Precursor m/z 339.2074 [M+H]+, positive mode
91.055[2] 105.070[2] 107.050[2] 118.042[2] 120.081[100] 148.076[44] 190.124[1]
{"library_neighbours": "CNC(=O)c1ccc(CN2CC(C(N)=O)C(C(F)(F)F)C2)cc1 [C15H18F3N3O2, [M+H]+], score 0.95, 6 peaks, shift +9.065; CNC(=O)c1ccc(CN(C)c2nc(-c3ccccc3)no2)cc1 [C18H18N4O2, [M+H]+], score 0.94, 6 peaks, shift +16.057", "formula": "C21H26N2O2", "fragments": "148.076 C9H10NO+, 120.081 C8H10N+", "smiles": "CNC(=O)c1ccc(CN2CCC(c3cccc(OC)c3)CC2)cc1", "instrument": "Bruker timsTOF Pro 2", "collision_energy": "40 eV", "ccs": "195.2"}
